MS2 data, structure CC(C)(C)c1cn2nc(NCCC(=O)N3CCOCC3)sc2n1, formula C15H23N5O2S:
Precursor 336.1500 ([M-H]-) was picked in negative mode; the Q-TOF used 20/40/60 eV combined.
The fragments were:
**above 30% of base peak** 336.1509 / 182.0934 / 128.0714
**5-30%** 195.0715 / 180.0778 / 154.0565 / 140.0828 / 155.0645
CCS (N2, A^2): 186.6
